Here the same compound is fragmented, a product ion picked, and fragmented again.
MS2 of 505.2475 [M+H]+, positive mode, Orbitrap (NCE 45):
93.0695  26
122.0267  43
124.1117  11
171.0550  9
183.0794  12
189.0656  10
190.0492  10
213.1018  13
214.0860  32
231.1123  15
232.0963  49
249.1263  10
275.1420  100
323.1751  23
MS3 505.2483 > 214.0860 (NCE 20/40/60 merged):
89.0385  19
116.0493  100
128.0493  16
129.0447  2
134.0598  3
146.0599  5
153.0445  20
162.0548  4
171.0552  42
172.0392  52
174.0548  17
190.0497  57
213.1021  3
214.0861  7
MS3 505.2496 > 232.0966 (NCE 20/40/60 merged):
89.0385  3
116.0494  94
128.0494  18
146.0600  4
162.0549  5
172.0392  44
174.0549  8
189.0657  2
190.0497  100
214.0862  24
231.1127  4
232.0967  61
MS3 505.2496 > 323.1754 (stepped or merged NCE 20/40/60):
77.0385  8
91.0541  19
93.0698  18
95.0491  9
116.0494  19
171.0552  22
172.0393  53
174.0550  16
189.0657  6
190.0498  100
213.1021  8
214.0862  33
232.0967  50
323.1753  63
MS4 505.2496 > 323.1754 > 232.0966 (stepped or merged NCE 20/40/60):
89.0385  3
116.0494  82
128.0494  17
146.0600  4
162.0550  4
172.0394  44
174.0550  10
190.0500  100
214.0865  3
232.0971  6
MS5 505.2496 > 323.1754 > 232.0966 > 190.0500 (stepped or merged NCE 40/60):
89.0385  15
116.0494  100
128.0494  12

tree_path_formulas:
C25H37N4O5S+ -(C12H25N3O3S)-> C13H12NO2+
C25H37N4O5S+ -(C5H14N2O3S)-> C20H23N2O2+
Formula	C25H36N4O5S
Name	Velusetrag
Smiles	CC(C)n1c(=O)c(C(=O)NC2CC3CCC(C2)N3CC(O)CN(C)S(C)(=O)=O)cc2ccccc21
